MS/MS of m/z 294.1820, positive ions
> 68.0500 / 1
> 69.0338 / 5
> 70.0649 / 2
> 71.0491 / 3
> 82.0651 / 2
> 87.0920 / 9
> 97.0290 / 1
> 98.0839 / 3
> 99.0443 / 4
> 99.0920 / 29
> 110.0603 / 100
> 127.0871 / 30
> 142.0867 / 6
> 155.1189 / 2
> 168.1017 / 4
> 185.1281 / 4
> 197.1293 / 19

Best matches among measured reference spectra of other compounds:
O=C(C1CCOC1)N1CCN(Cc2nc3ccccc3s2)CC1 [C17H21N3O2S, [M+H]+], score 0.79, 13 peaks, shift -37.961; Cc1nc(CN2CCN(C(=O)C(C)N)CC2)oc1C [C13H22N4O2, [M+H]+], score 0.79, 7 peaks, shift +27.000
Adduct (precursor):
[M+H]+
What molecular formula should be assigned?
C15H23N3O3
State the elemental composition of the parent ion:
C15H24N3O3+
Proposed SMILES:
Cc1nc(CN2CCN(C(=O)C3CCOC3)CC2)oc1C
MS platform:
Bruker timsTOF Pro 2
CE:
40 eV
CCS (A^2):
162.6
